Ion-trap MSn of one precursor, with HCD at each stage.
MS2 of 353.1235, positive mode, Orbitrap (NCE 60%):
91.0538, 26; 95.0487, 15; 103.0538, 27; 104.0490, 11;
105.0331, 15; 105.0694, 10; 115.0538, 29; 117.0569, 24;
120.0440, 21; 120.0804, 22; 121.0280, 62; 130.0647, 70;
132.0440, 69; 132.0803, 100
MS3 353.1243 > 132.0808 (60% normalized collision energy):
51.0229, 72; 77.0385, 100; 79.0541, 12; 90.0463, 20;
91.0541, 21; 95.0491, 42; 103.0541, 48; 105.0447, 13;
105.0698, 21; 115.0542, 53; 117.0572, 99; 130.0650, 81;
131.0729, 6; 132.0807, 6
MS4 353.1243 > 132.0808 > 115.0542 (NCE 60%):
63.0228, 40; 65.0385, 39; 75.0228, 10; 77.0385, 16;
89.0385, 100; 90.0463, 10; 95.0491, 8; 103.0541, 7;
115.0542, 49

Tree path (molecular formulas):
C18H17N4O4+ -(C9H7N3O4)-> C9H10N+ -(H3N)-> C9H7+
Question: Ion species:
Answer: [M+H]+
Question: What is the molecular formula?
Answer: C18H16N4O4
Question: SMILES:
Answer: O=C(Cn1nnc2ccccc2c1=O)NC(Cc1ccccc1)C(=O)O
